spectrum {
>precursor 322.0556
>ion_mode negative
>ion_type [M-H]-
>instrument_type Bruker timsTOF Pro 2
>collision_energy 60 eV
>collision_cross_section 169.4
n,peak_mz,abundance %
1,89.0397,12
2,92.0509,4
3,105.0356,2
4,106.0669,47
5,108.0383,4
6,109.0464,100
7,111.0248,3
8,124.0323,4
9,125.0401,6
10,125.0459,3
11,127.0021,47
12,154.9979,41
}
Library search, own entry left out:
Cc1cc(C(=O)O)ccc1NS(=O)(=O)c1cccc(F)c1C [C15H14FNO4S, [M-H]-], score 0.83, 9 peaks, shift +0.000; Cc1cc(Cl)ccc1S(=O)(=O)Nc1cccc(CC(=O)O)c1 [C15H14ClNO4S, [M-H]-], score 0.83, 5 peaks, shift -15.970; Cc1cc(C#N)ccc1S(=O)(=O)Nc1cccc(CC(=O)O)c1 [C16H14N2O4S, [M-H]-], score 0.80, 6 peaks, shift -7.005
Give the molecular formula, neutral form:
C15H14FNO4S
Exercise: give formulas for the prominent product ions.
154.9979 C7H4FOS-, 127.0021 C6H4FS-, 109.0464 C7H6F-, 108.0383 C7H5F-, 92.0509 C6H6N-, 89.0397 C7H5-
Double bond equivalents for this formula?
9
Anyone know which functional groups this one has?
carboxylic acid; aniline nitrogen; sulfonamide; benzene ring; aryl fluoride
Connectivity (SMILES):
Cc1cc(C(=O)O)ccc1NS(=O)(=O)c1cc(F)ccc1C
